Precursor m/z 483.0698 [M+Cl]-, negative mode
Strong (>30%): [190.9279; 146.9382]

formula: C21H20O11
instrument: Orbitrap ID-X
collision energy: NCE 30
